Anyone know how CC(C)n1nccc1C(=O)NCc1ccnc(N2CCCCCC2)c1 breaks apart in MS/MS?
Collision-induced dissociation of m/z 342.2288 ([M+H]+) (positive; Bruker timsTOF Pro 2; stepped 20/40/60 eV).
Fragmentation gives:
(95.0245,9) (C4H3N2O+)|(107.0611,3) (C6H7N2+)|(124.0875,3) (C6H10N3+)|(133.0769,2) (C8H9N2+)|(136.0878,4) (C7H10N3+)|(137.0715,2) (C7H9N2O+)|(162.0670,2) (C8H8N3O+)|(189.1393,11) (C12H17N2+)|(204.1503,2) (C12H18N3+)|(206.1657,17) (C12H20N3+)|(218.1042,2)|(230.1043,3) (C11H12N5O+)|(232.1452,5) (C13H18N3O+)|(298.1668,2) (C16H20N5O+)|(300.1827,43) (C16H22N5O+)|(342.2297,100) (C19H28N5O+)
Collision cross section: 189.2
